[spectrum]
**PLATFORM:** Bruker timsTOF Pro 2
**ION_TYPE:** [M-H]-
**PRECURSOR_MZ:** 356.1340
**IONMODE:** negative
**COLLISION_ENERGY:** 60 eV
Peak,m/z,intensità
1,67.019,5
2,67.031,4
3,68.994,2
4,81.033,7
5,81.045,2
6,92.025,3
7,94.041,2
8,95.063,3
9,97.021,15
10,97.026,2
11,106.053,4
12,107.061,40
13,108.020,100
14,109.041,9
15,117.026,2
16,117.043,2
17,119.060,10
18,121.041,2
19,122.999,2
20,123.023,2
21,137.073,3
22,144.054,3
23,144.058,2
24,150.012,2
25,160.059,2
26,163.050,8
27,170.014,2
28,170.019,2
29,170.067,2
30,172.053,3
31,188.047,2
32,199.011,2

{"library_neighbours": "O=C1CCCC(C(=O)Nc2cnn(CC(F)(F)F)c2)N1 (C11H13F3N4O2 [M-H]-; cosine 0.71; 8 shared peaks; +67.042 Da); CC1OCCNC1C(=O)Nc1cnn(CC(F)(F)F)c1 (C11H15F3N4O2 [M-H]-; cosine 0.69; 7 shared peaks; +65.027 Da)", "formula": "C15H18F3N5O2", "fragments": "119.060 C7H7N2-, 108.020 C4H2N3O-, 107.061 C6H7N2-", "smiles": "CCn1ccnc1C1OCCC1C(=O)Nc1cnn(CC(F)(F)F)c1"}
